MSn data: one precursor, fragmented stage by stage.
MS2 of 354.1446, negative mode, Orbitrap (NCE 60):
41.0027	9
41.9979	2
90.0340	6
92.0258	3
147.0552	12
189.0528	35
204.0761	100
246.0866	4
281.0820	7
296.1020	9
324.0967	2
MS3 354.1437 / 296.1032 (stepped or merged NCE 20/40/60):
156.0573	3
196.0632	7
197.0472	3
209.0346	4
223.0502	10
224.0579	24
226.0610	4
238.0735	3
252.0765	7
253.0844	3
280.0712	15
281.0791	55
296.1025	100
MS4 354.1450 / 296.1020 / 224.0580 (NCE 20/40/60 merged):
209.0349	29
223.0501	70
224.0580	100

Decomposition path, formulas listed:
C19H20N3O4-, minus C3H6O gives C16H14N3O3-
Adduct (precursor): [M-H]-. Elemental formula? C19H21N3O4. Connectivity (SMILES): COc1ccc(C2=C(C(C)=O)C(C)Nc3c2c(=O)n(C)c(=O)n3C)cc1.
